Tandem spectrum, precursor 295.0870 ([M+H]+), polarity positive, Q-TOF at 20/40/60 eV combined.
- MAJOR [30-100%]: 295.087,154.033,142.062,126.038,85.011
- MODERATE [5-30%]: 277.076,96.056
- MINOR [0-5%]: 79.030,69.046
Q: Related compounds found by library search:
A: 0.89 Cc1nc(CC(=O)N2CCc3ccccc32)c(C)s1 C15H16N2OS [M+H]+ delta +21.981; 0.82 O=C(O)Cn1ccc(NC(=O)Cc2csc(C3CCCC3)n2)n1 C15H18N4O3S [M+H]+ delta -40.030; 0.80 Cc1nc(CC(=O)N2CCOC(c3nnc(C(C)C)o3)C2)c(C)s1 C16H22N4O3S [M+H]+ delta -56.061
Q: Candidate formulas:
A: C9H13ClF2N6O (-3.5 ppm), C12H14N4O3S (+3.6 ppm), C7H15ClN8OS (+6.5 ppm), C9H15F5N2OS (-9.5 ppm), C12H17ClF2N2S (+9.6 ppm); 51 CHNOPSFCl formulas within 10 ppm
Q: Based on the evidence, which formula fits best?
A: C12H14N4O3S
Q: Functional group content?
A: carboxylic acid; amide; pyrazole; thiazole
Q: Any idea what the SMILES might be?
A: Cc1nc(CC(=O)Nc2ccn(CC(=O)O)n2)c(C)s1
